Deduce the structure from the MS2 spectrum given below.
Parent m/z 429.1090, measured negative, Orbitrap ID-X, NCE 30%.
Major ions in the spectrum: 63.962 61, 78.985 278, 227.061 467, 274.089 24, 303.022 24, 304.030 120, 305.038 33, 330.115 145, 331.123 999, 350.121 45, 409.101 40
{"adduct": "[M-H]-", "formula": "C22H20F2N2O3S", "groups": "amide, aniline nitrogen, sulfonamide, benzene ring, aryl fluoride", "smiles": "Cc1ccccc1CN(c1ccc(C(=O)Nc2ccc(F)cc2F)cc1)S(C)(=O)=O"}
